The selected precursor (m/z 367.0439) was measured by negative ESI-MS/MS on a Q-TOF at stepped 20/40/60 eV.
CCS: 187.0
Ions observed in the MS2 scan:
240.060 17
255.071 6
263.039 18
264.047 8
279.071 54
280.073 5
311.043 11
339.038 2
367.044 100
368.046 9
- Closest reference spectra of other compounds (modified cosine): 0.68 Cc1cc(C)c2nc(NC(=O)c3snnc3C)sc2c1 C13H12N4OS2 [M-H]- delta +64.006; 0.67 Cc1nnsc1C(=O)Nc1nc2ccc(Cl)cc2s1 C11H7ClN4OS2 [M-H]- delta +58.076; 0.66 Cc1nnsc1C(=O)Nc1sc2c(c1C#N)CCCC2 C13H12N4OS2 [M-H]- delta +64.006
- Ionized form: [M-H]-
- Possible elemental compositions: C16H12N6OS2 (-0.6 ppm), C20H13FO4S (-1.9 ppm), C11H12F3N4O5P (+3.9 ppm), C8H14ClF4N6O2P (-7.8 ppm); 172 CHNOPSFCl formulas within 10 ppm
- what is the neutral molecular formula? C16H12N6OS2
- Putative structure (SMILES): Cn1ccnc1-c1sc(NC(=O)c2cnns2)nc1-c1ccccc1
